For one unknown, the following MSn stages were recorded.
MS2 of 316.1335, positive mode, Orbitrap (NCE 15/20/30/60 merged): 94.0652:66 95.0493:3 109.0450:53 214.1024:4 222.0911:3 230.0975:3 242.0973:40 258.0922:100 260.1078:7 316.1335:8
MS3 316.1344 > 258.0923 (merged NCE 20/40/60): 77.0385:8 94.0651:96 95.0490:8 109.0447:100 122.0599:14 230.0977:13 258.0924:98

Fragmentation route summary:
C18H19FNO3+ -(C3H6O)-> C15H13FNO2+
ADDUCT	[M+H]+
FORMULA	C18H18FNO3
SMILES	O=C(Cc1ccc(F)cc1)Nc1cccc(C2OCCCO2)c1
